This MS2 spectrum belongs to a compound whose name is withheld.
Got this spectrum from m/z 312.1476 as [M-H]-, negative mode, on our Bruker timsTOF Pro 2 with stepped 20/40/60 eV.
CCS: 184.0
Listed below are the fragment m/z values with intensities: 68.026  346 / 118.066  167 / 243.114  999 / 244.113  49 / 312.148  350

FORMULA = C16H19N5O2
GROUPS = amide, lactam, benzene ring
SMILES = O=C1CCC(C(=O)NCc2ccc(Cn3cncn3)cc2)CN1
NAME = 6-oxo-N-({4-[(1H-1,2,4-triazol-1-yl)methyl]phenyl}methyl)piperidine-3-carboxamide
